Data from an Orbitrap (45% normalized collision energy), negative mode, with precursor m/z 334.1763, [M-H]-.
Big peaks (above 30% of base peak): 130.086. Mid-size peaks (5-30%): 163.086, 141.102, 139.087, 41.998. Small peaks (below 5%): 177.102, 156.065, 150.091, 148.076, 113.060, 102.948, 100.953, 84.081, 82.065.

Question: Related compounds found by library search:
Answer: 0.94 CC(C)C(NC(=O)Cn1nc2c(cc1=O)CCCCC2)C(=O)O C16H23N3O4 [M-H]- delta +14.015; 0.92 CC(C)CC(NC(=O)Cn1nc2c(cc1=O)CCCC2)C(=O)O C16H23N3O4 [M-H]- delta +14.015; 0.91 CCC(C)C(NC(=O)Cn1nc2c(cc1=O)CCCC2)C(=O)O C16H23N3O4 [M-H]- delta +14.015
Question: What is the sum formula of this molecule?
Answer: C17H25N3O4
Question: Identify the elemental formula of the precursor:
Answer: C17H24N3O4-
Question: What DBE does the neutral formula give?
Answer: 7
Question: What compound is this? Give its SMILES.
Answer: CC(C)CC(NC(=O)Cn1nc2c(cc1=O)CCCCC2)C(=O)O
